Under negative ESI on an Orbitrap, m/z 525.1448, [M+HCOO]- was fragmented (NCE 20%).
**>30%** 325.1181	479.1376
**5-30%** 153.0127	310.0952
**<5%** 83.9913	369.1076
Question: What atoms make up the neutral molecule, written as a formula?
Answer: C24H24N4O5S
Question: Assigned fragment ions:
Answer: 479.1376 C24H23N4O5S-; 153.0127 C6H5N2OS-
Question: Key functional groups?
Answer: methoxy, urea, benzene ring, pyridine, thiazole
Question: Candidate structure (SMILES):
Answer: COc1cc(Oc2ccnc3cc(OC)c(OC)cc23)ccc1NC(=O)NC(C)c1nccs1
